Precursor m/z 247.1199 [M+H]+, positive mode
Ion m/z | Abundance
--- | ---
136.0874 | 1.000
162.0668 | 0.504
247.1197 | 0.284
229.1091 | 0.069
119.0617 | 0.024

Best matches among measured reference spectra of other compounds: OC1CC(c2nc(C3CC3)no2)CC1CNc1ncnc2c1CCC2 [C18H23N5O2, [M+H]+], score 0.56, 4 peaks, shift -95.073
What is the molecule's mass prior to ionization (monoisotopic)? 246.1117
Molecular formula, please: C12H14N4O2
Assign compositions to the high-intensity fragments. 229.1091 C12H13N4O+, 162.0668 C8H8N3O+, 136.0874 C7H10N3+
Functional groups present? alcohol, urea, alkyne
Top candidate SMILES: c1(NC(=O)NCC#CCO)ccc(C2CC2)nn1
Which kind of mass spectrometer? Bruker timsTOF Pro 2
Collision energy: 20 eV
